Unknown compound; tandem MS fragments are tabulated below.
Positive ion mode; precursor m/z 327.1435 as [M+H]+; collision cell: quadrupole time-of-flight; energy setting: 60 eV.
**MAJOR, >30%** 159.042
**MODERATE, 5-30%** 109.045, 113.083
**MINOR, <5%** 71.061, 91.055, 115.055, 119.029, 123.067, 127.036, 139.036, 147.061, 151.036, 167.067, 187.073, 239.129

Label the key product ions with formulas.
239.129 C14H15N4+, 187.073 C10H10F3+, 113.083 C4H9N4+
Anyone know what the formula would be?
C15H17F3N4O
Which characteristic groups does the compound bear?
amide; benzene ring; trifluoromethyl
Structure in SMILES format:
Cc1nc(NC(=O)C(C)(C)c2cccc(C(F)(F)F)c2)nn1C
